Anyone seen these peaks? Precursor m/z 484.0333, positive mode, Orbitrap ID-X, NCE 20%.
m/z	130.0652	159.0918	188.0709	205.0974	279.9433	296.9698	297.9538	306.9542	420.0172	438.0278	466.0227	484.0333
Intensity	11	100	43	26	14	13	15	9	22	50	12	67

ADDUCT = [M+H]+
FORMULA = C22H18BrN3O3S
SMILES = O=C(Cc1csc(-c2cccc(Br)c2)n1)NC(Cc1c[nH]c2ccccc12)C(=O)O
NAME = (2S)-2-{2-[2-(3-bromophenyl)-1,3-thiazol-4-yl]acetamido}-3-(1H-indol-3-yl)propanoic acid
